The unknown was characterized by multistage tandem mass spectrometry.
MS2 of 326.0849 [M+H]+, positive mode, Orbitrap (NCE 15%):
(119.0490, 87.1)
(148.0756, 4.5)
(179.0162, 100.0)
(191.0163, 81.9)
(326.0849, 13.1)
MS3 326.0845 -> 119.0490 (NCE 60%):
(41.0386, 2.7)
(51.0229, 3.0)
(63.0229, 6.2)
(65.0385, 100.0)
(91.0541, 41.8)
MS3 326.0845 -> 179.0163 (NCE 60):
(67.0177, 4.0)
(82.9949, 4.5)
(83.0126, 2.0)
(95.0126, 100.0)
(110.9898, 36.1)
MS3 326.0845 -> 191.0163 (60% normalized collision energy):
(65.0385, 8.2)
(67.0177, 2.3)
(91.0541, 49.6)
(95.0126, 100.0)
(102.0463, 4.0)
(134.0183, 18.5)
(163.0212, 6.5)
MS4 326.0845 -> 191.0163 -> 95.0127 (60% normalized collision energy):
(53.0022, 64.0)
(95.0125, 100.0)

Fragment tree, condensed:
C18H16NO3S+ -(C10H9NO2S)-> C8H7O+
C18H16NO3S+ -(C9H9NO)-> C9H7O2S+
C18H16NO3S+ -(C8H9NO)-> C10H7O2S+ -(C5H4S)-> C5H3O2+
Formula	C18H15NO3S
Smiles	Cc1ccccc1C(=O)NCc1ccc(C(=O)c2ccco2)s1
